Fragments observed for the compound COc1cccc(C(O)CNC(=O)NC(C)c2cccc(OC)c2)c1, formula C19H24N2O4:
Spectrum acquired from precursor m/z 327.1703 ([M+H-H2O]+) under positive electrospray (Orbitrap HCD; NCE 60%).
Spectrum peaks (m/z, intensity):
strong (>30%): 150.0913 135.0803 135.0679 121.0646 118.0649 105.0697 103.0540 91.0540 79.0539
medium (5-30%): 123.0803 120.0568 119.0728
